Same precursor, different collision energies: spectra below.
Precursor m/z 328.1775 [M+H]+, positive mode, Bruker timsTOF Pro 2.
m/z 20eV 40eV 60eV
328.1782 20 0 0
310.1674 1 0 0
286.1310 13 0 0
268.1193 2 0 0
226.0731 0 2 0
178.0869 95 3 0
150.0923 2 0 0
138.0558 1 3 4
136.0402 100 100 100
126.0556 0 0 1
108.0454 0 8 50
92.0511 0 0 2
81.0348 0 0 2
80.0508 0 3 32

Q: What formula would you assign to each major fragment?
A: 286.1310 C14H16N5O2+, 178.0869 C10H12NO2+, 136.0402 C7H6NO2+, 108.0454 C6H6NO+, 80.0508 C5H6N+
Q: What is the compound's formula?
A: C17H21N5O2
Q: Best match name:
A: N-[4-cyano-1-(propan-2-yl)-1H-pyrazol-3-yl]-6-methyl-2-propoxypyridine-3-carboxamide
Q: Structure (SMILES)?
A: CCCOc1nc(C)ccc1C(=O)Nc1nn(C(C)C)cc1C#N
